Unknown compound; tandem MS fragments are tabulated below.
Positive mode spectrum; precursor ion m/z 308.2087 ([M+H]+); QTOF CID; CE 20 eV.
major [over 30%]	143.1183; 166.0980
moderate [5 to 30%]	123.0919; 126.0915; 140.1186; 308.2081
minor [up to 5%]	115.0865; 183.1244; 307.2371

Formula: C15H25N5O2
Groups: lactam, urea, pyrazole
Smiles: CC(CNC(=O)NC1CC(=O)N(C(C)C)C1)Cn1cccn1
